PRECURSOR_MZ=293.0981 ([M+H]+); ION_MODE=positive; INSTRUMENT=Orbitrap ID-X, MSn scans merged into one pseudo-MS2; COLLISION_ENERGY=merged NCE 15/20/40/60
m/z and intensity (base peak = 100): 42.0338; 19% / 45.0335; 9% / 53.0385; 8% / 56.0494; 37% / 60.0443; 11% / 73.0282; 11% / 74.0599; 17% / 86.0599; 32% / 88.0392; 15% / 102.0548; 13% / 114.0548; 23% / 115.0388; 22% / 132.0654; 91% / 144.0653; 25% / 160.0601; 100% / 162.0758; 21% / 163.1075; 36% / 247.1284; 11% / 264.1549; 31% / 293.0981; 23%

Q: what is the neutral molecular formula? C10H16N2O8
Functional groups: carboxylic acid, tertiary amine
What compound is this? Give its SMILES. O=C(O)CN(CCN(CC(=O)O)CC(=O)O)CC(=O)O
Known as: EDTA
What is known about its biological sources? Perilla frutescens, Microcystis aeruginosa
